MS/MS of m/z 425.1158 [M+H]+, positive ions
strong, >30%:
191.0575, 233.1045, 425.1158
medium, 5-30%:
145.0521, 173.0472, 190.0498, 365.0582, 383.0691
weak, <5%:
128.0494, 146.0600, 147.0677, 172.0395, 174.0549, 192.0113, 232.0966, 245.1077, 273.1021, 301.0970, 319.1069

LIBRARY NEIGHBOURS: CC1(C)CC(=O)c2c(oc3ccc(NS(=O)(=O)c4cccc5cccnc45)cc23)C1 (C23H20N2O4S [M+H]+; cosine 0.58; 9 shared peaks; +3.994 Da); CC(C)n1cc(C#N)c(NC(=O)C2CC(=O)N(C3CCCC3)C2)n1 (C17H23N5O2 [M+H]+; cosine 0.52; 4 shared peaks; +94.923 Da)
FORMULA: C22H20N2O5S
PRECURSOR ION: C22H21N2O5S+
FRAGMENTS: 383.0691 C19H15N2O5S+; 233.1045 C13H15NO3+; 191.0575 C10H9NO3+
SMILES: c1ccnc2c(S(=O)(=O)Nc3ccc4oc(C)c(C(=O)OC(C)C)c4c3)cccc12
INSTRUMENT: Orbitrap ID-X
COLLISION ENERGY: merged NCE 20/30/60
